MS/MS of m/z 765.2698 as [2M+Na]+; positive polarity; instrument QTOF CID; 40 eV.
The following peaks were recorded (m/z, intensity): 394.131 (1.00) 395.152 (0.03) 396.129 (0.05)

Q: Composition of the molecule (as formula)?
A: C20H22ClN3O2
Q: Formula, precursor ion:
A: C40H44Cl2N6NaO4+
